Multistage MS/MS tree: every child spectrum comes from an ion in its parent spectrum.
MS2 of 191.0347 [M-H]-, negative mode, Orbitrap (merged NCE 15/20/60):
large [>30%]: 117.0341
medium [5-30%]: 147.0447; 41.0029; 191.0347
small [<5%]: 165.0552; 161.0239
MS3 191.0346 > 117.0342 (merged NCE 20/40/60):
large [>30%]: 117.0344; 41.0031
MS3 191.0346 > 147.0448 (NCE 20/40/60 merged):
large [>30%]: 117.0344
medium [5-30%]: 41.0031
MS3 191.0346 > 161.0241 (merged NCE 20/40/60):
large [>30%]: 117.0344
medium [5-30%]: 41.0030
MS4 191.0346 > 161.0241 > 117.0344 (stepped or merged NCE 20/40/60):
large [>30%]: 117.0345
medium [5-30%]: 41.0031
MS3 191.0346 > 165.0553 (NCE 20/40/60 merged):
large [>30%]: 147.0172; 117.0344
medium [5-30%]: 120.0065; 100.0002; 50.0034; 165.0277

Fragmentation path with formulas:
C10H7O4- -(C2H2O3)-> C8H5O-
C10H7O4- -(CO2)-> C9H7O2-
C10H7O4- -(CH2O)-> C9H5O3- -(CO2)-> C8H5O-
Formula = C10H8O4
Smiles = O=C(O)c1oc2ccccc2c1CO
